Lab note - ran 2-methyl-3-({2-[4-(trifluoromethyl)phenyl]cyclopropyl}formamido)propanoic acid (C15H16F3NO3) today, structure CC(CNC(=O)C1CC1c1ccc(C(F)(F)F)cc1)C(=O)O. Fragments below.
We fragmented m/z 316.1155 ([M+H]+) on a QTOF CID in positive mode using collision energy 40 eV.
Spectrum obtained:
193.0470 (100)
127.0549 (91)
213.0528 (71)
195.0427 (59)
165.0519 (51)
144.0576 (44)
185.0585 (35)
223.0487 (25)
86.0604 (8)
116.0625 (8)
145.0453 (6)
159.0424 (5)
115.0548 (3)
164.0433 (3)
183.0423 (2)
